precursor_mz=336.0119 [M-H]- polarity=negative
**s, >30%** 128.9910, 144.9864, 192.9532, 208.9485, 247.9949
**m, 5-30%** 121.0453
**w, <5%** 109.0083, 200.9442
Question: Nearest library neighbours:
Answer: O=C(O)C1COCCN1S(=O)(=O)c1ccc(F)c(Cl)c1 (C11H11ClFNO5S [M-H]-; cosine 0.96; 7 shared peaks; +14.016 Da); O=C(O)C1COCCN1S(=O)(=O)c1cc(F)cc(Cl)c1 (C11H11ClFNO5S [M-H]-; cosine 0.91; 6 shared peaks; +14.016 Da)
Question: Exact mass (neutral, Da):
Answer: 337.0187
Question: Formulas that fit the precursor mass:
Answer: C10H7ClF3N5O3 (+0.7 ppm), C12H13ClFNO5S (+1.4 ppm), C11H14ClFN3O2PS (-7.5 ppm); 99 CHNOPSFCl formulas within 10 ppm
Question: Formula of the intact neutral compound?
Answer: C12H13ClFNO5S
Question: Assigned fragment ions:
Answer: 247.9949 C9H8ClFNO2S-, 192.9532 C6H3ClFO2S-, 128.9910 C6H3ClF-
Question: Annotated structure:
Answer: CC1OCCN(S(=O)(=O)c2ccc(F)c(Cl)c2)C1C(=O)O
Question: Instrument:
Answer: Bruker timsTOF Pro 2
Question: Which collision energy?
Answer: 40 eV
Question: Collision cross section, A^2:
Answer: 167.1
